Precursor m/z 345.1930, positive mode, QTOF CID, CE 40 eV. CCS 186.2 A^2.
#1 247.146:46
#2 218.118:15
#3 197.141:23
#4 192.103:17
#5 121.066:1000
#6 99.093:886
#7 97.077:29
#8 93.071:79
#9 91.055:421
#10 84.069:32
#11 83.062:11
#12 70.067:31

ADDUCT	[M+H]+
FORMULA	C18H24N4O3
DIAGNOSTIC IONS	91.055 = benzyl/tropylium
SMILES	CCc1nc(CN2CCN(C(=O)Cc3ccccc3OC)CC2)no1
